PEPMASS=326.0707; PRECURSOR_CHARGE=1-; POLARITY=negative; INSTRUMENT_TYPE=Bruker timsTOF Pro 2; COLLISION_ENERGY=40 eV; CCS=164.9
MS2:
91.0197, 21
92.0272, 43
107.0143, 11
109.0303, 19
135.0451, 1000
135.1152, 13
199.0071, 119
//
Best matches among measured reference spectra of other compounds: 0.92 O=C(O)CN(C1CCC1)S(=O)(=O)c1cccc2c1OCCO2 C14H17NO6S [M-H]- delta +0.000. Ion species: [M-H]-. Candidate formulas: C14H17NO6S (+1.0 ppm), C11H14F4N3O2P (+6.1 ppm), C7H17F3N3O6P (-8.3 ppm), C11H21NO6S2 (-9.3 ppm); 72 CHNOPSFCl formulas within 10 ppm. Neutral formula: C14H17NO6S. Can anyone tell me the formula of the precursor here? C14H16NO6S-. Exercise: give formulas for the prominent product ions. 199.0071 C8H7O4S-, 135.0451 C8H7O2-, 92.0272 C6H4O-. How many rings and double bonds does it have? 7. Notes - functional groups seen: carboxylic acid, sulfonamide, benzene ring, pyrrolidine. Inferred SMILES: C1COc2c(cccc2S(=O)(=O)N2C(C)CCC2C(=O)O)O1. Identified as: rac-(2R,5R)-1-(2,3-dihydro-1,4-benzodioxine-5-sulfonyl)-5-methylpyrrolidine-2-carboxylic acid.
